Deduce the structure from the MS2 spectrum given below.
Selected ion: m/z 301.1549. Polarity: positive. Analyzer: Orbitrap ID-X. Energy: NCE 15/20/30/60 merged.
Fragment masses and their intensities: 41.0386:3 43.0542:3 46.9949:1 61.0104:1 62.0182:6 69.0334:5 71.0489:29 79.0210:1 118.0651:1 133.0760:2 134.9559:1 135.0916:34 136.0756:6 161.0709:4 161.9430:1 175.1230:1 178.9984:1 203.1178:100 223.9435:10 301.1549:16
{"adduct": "[M+H]+", "formula": "C17H20N2O3", "smiles": "C1CC1C(=O)Nc1ccc2c(c1)N(C(=O)C1CCCO1)CC2"}
